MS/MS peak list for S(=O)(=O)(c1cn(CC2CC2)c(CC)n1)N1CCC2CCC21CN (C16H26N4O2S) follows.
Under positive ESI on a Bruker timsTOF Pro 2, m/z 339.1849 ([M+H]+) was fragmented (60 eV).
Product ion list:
108.081 | 100; 94.066 | 41; 80.050 | 40; 77.039 | 28; 110.097 | 28; 159.023 | 28; 91.055 | 26; 82.066 | 25; 140.053 | 20; 97.077 | 17; 93.058 | 12; 127.046 | 11; 79.055 | 10; 126.038 | 10; 81.058 | 8; 96.081 | 7; 81.070 | 7; 95.061 | 7; 149.108 | 6; 128.053 | 6
CCS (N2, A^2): 181.0
